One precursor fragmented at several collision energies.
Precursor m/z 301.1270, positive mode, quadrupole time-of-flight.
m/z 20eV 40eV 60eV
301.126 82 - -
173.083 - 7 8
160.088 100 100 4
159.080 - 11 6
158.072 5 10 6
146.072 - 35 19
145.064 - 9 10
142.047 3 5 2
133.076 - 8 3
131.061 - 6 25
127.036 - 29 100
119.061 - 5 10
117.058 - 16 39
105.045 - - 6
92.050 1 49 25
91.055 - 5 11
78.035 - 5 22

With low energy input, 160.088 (C9H10N3+) is the prominent product ion; with high energy input, 127.036 (C7H5F2+) is.
1. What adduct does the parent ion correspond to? [M+H]+
2. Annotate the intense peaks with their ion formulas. 160.088 C9H10N3+, 159.080 C9H9N3+, 158.072 C9H8N3+, 146.072 C8H8N3+, 127.036 C7H5F2+, 92.050 C6H6N+, 91.055 C7H7+, 78.035 C5H4N+
3. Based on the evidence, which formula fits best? C16H14F2N4
4. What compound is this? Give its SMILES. Fc1cccc(F)c1CNCc1ccc(-n2cccn2)nc1
